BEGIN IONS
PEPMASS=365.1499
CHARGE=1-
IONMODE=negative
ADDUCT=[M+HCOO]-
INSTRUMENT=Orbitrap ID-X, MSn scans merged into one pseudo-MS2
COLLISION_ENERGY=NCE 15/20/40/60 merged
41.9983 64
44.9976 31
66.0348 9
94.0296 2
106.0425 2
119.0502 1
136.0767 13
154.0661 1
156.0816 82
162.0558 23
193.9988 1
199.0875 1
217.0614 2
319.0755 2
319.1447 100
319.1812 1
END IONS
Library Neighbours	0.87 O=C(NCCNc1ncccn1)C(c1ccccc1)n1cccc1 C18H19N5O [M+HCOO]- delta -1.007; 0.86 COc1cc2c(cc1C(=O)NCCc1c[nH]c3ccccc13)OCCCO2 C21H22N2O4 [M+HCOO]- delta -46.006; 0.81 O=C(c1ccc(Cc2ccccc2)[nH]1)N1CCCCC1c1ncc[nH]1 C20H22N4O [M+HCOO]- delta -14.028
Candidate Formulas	C15H21ClN6 (+0.2 ppm), C20H20N2O2 (-2.4 ppm), C13H25FN4S2 (+3.8 ppm), C14H25ClF4O (-4.1 ppm), C14H25ClN2O4 (+4.4 ppm); 17 CHNOPSFCl formulas within 5 ppm
Formula	C20H20N2O2
Smiles	O=C(NCCc1ccc(O)cc1)C(c1ccccc1)n1cccc1
